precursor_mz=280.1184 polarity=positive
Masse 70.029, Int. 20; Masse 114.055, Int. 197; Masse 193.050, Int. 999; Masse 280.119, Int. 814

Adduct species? [M+H]+
Which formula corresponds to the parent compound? C14H17NO5
Which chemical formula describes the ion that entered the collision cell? C14H18NO5+
Fragment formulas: 193.050 C10H9O4+, 114.055 C5H8NO2+
Anyone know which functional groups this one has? amide; methoxy; benzene ring; morpholine
Proposed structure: COc1cc(C(=O)N2CCOCC2)cc2c1OCCO2
Which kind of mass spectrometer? Bruker timsTOF Pro 2
Collision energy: 20 eV
Collision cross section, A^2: 163.4
